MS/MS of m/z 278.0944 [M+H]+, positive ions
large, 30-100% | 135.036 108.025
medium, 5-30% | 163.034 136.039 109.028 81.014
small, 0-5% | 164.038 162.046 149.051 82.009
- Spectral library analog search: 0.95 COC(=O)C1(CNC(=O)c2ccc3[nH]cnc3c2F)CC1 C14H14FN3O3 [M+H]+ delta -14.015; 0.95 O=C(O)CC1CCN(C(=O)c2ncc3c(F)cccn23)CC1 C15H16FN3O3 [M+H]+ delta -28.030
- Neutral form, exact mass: 277.0863
- Possible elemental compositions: C8H15F4N3OS (-0.3 ppm), C10H19ClF3NS (-2.7 ppm), C13H12FN3O3 (+3.1 ppm), C8H18F3N3S2 (-8.3 ppm); 32 CHNOPSFCl formulas within 10 ppm
- what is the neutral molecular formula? C13H12FN3O3
- Any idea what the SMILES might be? COC(=O)C1(NC(=O)c2cc(F)cc3[nH]cnc23)CC1
- Instrument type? Bruker timsTOF Pro 2
- CE: 60 eV
- Collision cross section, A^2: 161.5
